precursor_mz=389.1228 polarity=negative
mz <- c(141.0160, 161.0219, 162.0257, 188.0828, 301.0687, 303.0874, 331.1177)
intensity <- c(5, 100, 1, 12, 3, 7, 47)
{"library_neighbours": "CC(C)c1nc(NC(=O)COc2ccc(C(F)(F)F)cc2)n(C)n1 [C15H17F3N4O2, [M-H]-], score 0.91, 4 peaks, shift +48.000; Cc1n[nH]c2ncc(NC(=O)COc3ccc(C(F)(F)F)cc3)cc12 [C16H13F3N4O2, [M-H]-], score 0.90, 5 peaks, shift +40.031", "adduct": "[M-H]-", "formula": "C19H17F3N4O2", "fragments": "331.1177 C17H14F3N4-, 161.0219 C7H4F3O-, 141.0160 C7H3F2O-", "smiles": "CCn1cnnc1-c1cccc(NC(=O)COc2cccc(C(F)(F)F)c2)c1", "instrument": "Bruker timsTOF Pro 2", "collision_energy": "40 eV", "ccs": "202.5"}
